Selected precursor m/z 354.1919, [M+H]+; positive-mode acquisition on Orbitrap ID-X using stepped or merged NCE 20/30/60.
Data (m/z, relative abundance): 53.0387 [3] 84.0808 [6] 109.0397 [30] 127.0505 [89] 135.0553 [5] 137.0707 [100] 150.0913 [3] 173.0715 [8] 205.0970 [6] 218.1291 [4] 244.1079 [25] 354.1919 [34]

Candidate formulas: C16H27ClF3N3 (+0.2 ppm), C19H23N5O2 (-1.6 ppm), C16H32FNO2S2 (-3.5 ppm); 18 CHNOPSFCl formulas within 5 ppm. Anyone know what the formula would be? C19H23N5O2. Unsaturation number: 11. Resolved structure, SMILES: CCn1nc(C)cc1C(=O)N1CCC(n2c(=O)[nH]c3ccccc32)CC1.
